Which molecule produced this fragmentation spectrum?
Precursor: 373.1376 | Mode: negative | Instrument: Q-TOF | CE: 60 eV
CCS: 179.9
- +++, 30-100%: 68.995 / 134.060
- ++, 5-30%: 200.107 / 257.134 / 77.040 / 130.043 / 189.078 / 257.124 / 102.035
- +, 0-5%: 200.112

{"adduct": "[M+HCOO]-", "formula": "C16H19F3N2O2", "smiles": "CNC(=O)c1cccc(C(=O)NC2(C(F)(F)F)CCCCC2)c1"}
